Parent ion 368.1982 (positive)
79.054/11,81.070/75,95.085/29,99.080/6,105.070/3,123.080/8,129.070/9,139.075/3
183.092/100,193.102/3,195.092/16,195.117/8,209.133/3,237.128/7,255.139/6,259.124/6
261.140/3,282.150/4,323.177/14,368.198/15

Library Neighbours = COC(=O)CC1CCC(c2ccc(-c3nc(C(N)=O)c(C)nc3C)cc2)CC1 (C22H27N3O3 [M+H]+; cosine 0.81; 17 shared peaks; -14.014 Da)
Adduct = [M+H]+
Neutral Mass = 367.1896
Candidate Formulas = C13H30ClN7OS (-3.2 ppm), C12H27FN7O3P (+3.3 ppm), C21H25N3O3 (+3.6 ppm), C21H25F4N (-3.8 ppm), C16H31F2N3S2 (-5.0 ppm); 24 CHNOPSFCl formulas within 5 ppm
Formula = C21H25N3O3
Precursor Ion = C21H26N3O3+
Class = Diazines / Pyrazines
Smiles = Cc1nc(C)c(-c2ccc(C3CCC(CC(=O)O)CC3)cc2)nc1C(N)=O
Instrument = Orbitrap ID-X
Collision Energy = 45% (normalized)
